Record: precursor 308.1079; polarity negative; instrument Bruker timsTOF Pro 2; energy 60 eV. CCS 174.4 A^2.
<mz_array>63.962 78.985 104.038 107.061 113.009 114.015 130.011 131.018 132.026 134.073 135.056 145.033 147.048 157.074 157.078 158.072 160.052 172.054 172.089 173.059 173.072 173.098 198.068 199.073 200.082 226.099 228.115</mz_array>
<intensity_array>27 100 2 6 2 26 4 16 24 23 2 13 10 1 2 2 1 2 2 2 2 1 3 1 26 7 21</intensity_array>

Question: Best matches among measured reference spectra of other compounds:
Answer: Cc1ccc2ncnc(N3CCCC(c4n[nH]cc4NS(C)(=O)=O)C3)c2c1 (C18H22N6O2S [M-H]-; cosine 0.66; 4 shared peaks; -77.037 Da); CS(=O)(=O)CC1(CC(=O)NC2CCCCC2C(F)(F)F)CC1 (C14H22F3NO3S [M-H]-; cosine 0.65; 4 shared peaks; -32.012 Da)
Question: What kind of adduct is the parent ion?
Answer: [M-H]-
Question: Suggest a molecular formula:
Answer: C14H19N3O3S
Question: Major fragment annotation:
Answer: 228.115 C13H14N3O-; 200.082 C11H10N3O-; 147.048 C6H11O2S-; 145.033 C6H9O2S-; 134.073 C7H8N3-; 131.018 C5H7O2S-; 78.985 CH3O2S-; 63.962 O2S-
Question: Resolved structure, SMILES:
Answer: CS(=O)(=O)C1(C(=O)Nc2cnc(C3CC3)nc2)CCCC1
